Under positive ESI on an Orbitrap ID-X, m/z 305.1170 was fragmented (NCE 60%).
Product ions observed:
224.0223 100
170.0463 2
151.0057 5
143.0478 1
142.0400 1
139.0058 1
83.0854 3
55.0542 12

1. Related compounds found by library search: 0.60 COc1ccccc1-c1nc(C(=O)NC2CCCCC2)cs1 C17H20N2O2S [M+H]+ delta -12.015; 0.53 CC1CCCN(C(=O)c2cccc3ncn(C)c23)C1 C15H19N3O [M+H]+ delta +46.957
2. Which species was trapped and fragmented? [M+H]+
3. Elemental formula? C15H17ClN4O
4. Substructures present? amide; benzene ring; aryl chloride
5. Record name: 1-(4-chlorophenyl)-N-cyclohexyl-1H-1,2,4-triazole-3-carboxamide
6. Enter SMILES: O=C(NC1CCCCC1)c1ncn(-c2ccc(Cl)cc2)n1
